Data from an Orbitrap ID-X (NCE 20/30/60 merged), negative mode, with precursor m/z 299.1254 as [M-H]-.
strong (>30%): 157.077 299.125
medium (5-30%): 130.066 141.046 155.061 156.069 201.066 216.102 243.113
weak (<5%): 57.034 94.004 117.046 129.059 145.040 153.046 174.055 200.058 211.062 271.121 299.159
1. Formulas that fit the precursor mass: C9H17ClN10 (+0.2 ppm), C11H20ClF3N4 (-0.6 ppm), C14H16N6O2 (-2.7 ppm), C15H25O2PS (+4.6 ppm), C14H18F6 (+4.7 ppm); 21 CHNOPSFCl formulas within 5 ppm
2. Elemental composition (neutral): C14H16N6O2
3. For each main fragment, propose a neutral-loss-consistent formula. 216.102 C13H14NO2-; 211.062 C11H7N4O-; 157.077 C10H9N2-; 156.069 C10H8N2-; 155.061 C10H7N2-; 141.046 C9H5N2-; 130.066 C9H8N-; 57.034 C3H5O-
4. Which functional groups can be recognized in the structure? ester; pyridine
5. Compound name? isopropyl 5-methyl-7-(3-pyridinyl)-4,7-dihydrotetraazolo[1,5-a]pyrimidine-6-carboxylate
6. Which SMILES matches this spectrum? n1nc2n(n1)C(c1cccnc1)C(C(=O)OC(C)C)=C(C)N2
